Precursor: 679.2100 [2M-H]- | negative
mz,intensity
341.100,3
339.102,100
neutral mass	340.1093
formula	C15H20N2O5S
fragments	339.102 C15H19N2O5S-
instrument	Bruker timsTOF Pro 2
collision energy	20 eV
ccs	236.5
